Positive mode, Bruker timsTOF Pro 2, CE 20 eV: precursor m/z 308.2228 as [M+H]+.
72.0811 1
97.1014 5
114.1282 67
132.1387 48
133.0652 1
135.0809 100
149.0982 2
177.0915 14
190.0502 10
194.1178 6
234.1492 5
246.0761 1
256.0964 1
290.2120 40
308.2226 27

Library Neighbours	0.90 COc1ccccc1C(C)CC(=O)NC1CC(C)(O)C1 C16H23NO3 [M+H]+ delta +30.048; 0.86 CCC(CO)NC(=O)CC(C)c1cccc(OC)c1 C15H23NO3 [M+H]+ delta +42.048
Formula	C18H29NO3
Rdbe	5
Groups	amide, alcohol, methoxy, benzene ring
Smiles	CCC(NC(=O)CC(C)c1ccccc1OC)C(O)C(C)C
